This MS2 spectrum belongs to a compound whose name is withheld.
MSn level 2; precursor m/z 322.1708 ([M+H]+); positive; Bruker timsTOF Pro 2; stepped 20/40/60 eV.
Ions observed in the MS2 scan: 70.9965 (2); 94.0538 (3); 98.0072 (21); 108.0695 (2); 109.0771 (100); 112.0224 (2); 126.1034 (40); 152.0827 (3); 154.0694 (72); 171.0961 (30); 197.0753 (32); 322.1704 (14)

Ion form [M+H]+; neutral M computed as 322.1708 - 1.0073 = 321.1635.
Formula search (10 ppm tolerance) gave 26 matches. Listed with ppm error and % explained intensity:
C12H24FN5O2S +0.2 ppm, 100%
C10H18F3N9 -0.6 ppm, 100%
C13H28N3O2PS -1.4 ppm, 100%
C15H23N5OS +3.7 ppm, 100%
C15H23N5OS and C10H18F3N9 tie on the fragments. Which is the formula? C15H23N5OS (+3.7 ppm, RDBE 7).
With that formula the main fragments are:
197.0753 C9H13N2OS+, loss of C6H11N3
171.0961 C8H15N2S+, loss of C7H9N3O
154.0694 C8H12NS+, loss of C7H12N4O
152.0827 C7H10N3O+, loss of C8H14N2S
126.1034 C6H12N3+, loss of C9H12N2OS
109.0771 C6H9N2+, loss of C9H15N3OS
98.0072 C4H4NS+, loss of C11H20N4O
Rough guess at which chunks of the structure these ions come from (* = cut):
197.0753 *C(=O)NCc1csc(C(C)(C)C)n1
171.0961 *NCc1csc(C(C)(C)C)n1
154.0694 *Cc1csc(C(C)(C)C)n1
152.0827 *C(=O)NCc1cc(CC)n[nH]1
Name: 1-[(2-tert-butyl-1,3-thiazol-4-yl)methyl]-3-[(3-ethyl-1H-pyrazol-5-yl)methyl]urea; Formula: C15H23N5OS; SMILES: CCc1cc(CNC(=O)NCc2csc(C(C)(C)C)n2)[nH]n1
